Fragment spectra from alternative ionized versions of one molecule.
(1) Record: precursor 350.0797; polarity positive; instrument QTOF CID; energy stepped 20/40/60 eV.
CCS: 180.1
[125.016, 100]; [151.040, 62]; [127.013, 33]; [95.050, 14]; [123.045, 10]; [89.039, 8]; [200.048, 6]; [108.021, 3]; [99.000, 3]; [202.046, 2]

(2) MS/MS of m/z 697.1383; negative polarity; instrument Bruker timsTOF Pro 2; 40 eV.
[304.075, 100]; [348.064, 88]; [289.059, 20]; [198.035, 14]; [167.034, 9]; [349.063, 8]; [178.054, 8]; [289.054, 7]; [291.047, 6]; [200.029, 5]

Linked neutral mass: 349.0724 from 350.0797 as [M+H]+, 349.0728 from 697.1383 as [2M-H]-
FORMULA	C17H16ClNO5
FRAGMENTS	from the [M+H]+ precursor, 151.040 C8H7O3+, 125.016 C7H6Cl+, 123.045 C7H7O2+, 95.050 C6H7O+, 89.039 C7H5+
SMILES	COc1ccc(O)c(C(=O)N(CC(=O)O)Cc2ccc(Cl)cc2)c1
